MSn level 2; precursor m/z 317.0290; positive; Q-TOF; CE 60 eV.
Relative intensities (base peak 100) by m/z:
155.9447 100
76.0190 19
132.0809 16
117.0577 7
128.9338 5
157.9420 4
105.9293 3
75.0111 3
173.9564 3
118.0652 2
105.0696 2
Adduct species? [M+H]+. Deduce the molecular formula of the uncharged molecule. C15H13BrN2O. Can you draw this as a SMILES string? Cc1ccc2c(c1)N(C(=O)c1ncccc1Br)CC2.
